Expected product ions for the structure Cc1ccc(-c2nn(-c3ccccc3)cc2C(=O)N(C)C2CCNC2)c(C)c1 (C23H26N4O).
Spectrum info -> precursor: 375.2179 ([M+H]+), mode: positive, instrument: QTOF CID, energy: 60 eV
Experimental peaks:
high (above 30% of base peak): 77.040 [C6H5+] / 104.050 / 130.066 / 144.082 / 230.097 [C17H12N+] / 232.101 [C16H12N2+] / 245.108 [C17H13N2+] / 246.115 [C17H14N2+] / 247.123 [C17H15N2+]
mid (5-30%): 117.071 / 204.083
Ion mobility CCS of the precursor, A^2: 200.7
